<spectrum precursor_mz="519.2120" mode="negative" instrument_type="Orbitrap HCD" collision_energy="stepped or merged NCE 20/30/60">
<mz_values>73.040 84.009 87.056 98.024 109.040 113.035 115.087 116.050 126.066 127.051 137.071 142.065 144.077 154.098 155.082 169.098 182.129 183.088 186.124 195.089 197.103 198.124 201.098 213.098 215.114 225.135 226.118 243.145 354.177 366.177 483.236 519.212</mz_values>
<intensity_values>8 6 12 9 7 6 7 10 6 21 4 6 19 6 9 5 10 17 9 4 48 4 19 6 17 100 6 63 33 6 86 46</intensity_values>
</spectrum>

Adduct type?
[M+Cl]-
Neutral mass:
484.2434
Ion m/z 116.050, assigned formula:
C8H6N-
From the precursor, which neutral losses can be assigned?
ClH (hydrogen chloride) to 483.236
Proposed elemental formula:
C24H32N6O5
Class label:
Organic acids and derivatives / Carboxylic acids and derivatives
functional_groups:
lactam, benzene ring, indole
Candidate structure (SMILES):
CC1NC(=O)C(Cc2c[nH]c3ccccc23)NC(=O)C(C)NC(=O)C(C(C)C)NC(=O)CNC1=O
Identify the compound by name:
Segetalin b
